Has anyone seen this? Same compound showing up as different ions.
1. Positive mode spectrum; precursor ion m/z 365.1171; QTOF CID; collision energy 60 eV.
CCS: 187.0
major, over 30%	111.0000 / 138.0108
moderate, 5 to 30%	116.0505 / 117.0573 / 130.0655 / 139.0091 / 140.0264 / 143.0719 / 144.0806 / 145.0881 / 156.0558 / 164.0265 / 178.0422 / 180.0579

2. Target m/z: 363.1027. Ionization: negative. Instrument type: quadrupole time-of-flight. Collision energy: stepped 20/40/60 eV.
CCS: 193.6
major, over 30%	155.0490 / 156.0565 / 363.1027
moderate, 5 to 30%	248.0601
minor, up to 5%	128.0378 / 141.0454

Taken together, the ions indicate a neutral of 364.1098 from 365.1171 as [M+H]+, 364.1100 from 363.1027 as [M-H]-.
Empirical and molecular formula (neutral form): C20H17ClN4O
Top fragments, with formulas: from the [M-H]- precursor, 248.0601 C12H11ClN3O-, 156.0565 C9H6N3-
Resolved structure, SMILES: N1(c2ccccc2Cl)CCC(c2nc(-c3cccc4[nH]ccc34)no2)C1
